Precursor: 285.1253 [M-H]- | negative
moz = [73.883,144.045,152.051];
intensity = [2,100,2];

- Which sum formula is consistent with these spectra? C16H18N2O3
- Assign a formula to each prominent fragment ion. 144.045 C9H6NO-
- Sum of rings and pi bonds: 9
- SMILES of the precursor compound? c1(C(=O)N2CC(C)OC(C)C2)cc2ccccc2c(=O)[nH]1
- Instrument: Bruker timsTOF Pro 2
- Energy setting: 20/40/60 eV combined
- CCS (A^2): 171.1
